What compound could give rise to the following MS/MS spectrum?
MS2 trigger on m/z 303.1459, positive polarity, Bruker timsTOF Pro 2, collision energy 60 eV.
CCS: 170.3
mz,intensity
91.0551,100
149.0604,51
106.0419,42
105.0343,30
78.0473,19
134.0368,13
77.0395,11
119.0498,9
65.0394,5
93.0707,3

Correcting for [M+H]+, the parent compound comes out at 303.1459 - 1.0073 = 302.1386 Da.
32 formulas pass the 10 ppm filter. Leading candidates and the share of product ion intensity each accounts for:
C12H19FN4O4 -1.4 ppm, 100%
C15H18N4O3 +2.4 ppm, 100%
C13H23N2O4P -3.0 ppm, 100%
C10H19ClN8O +5.3 ppm, 100%
C9H19N8O2P +5.8 ppm, 100%
Coverage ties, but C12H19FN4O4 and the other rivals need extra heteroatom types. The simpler C15H18N4O3 is right (+2.4 ppm; RDBE 9).
Fragments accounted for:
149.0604 C9H9O2+, loss of C6H10N4O
134.0368 C6H4N3O+, loss of C9H15NO2
119.0498 C8H7O+, loss of C7H12N4O2
106.0419 C5H4N3+, loss of C10H15NO3
105.0343 C7H5O+, loss of C8H14N4O2; benzoyl
91.0551 C7H7+, loss of C8H12N4O3
78.0473 C6H6+, loss of C9H13N4O3
77.0395 C6H5+, loss of C9H14N4O3; phenyl
Result: 2-methoxy-4-methyl-N-[(2R,3S)-2-(1H-1,2,4-triazol-5-yl)oxolan-3-yl]benzamide | C15H18N4O3 | COc1cc(C)ccc1C(=O)NC1CCOC1c1ncn[nH]1
